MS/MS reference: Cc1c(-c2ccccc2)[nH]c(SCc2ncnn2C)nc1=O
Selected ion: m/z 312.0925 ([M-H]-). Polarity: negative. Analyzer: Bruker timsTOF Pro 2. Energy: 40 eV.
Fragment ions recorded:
Low, below 5%: [101.0392, 128.0291, 186.0379, 188.0405, 235.0985, 297.0683]
Mid, 5-30%: [119.0362, 185.0715, 224.0827, 229.0436, 266.1045, 312.0913]
High, above 30% of base peak: [215.0278, 278.1044]
